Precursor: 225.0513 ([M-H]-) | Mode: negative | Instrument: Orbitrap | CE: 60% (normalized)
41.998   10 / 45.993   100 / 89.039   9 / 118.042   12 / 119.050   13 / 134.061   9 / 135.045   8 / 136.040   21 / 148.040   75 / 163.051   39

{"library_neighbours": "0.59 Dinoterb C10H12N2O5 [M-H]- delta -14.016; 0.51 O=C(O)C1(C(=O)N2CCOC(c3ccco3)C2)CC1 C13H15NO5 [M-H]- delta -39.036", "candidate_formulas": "C9H10N2O5 (-1.7 ppm), C15H8F2 (-3.7 ppm), C9H16ClFOS (-3.8 ppm); 8 CHNOPSFCl formulas within 5 ppm", "formula": "C9H10N2O5", "class": "Amino acids, peptides, and analogues", "groups": "carboxylic acid, phenol, primary amine, nitro, benzene ring", "name": "3-Nitro-L-tyrosine", "smiles": "NC(Cc1ccc(O)c([N+](=O)[O-])c1)C(=O)O"}
